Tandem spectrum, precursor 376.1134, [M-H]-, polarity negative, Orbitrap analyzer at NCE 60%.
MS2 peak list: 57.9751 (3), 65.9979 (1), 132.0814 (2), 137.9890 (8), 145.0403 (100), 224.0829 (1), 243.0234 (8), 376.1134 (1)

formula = C21H19N3O2S
smiles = O=C(Nc1nc(CC(=O)N2CCCc3ccccc32)cs1)c1ccccc1
